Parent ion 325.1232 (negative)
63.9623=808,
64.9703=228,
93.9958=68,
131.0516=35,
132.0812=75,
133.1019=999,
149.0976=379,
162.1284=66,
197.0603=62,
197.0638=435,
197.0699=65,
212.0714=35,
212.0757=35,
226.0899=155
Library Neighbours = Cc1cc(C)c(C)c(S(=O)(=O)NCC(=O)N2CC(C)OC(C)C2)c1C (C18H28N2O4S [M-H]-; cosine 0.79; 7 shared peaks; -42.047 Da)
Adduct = [M-H]-
Neutral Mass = 326.1300
Formula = C15H22N2O4S
Fragments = 197.0638 C10H13O2S-, 133.1019 C10H13-, 63.9623 O2S-
Groups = amide, alcohol, sulfonamide, benzene ring, pyrrolidine
Smiles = CCC(C)c1ccc(S(=O)(=O)N2CCC(O)(C(N)=O)C2)cc1
Instrument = Bruker timsTOF Pro 2
Collision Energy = 60 eV
Ccs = 177.0
